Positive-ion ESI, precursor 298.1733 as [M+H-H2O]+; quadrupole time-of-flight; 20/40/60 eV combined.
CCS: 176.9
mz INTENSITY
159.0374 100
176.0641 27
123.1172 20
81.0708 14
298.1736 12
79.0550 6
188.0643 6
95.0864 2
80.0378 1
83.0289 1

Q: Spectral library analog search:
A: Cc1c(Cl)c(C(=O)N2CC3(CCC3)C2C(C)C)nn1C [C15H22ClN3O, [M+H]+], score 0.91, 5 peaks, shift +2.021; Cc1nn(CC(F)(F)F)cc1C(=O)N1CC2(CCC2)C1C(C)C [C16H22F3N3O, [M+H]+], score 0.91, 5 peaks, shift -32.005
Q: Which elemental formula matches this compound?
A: C15H23F2N3O2
Q: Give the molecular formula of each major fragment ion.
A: 188.0643 C7H8F2N3O+; 176.0641 C6H8F2N3O+; 159.0374 C6H5F2N2O+; 123.1172 C9H15+; 81.0708 C6H9+
Q: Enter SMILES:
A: Cn1nc(C(=O)NCC2(O)CCC(C)(C)CC2)cc1C(F)F
